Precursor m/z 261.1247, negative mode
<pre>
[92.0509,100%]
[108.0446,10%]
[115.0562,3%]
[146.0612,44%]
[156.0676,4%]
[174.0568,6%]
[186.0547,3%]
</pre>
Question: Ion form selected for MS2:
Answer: [M-H]-
Question: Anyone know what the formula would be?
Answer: C14H18N2O3
Question: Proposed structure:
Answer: COCCN1CC(C(=O)Nc2ccccc2)CC1=O
Question: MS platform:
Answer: Bruker timsTOF Pro 2
Question: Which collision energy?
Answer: 40 eV
Question: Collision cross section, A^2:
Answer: 175.9
